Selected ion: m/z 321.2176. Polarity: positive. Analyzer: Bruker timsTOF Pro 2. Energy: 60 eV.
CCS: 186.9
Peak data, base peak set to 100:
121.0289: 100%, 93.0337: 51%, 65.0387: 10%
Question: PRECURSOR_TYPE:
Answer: [M+H]+
Question: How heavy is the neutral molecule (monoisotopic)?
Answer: 320.2100
Question: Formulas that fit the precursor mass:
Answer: C18H28N2O3 (+1.0 ppm), C16H30F2N2S (+1.7 ppm), C15H29FN2O4 (-2.5 ppm), C17H33ClO3 (-4.7 ppm), C16H27F3N2O (+8.7 ppm); 15 CHNOPSFCl formulas within 10 ppm
Question: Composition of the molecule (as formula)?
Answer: C18H28N2O3
Question: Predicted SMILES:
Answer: CC(C)Oc1ccc(C(=O)N2CC(C)N(CCO)C(C)C2)cc1
Question: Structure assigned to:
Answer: 2-[(2R,6S)-2,6-dimethyl-4-[4-(propan-2-yloxy)benzoyl]piperazin-1-yl]ethan-1-ol
